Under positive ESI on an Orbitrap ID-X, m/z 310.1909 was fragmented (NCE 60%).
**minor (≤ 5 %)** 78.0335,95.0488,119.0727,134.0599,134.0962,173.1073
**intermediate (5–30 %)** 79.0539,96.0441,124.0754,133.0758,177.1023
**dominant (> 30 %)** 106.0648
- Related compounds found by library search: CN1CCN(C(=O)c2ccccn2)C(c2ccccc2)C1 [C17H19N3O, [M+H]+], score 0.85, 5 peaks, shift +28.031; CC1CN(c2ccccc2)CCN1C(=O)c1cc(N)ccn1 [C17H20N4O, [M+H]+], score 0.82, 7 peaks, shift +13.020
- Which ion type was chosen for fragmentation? [M+H]+
- what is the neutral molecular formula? C19H23N3O
- What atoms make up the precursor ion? C19H24N3O+
- What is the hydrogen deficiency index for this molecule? 10
- Resolved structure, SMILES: CCc1cccnc1C(=O)N1CCN(c2cccc(C)c2)CC1
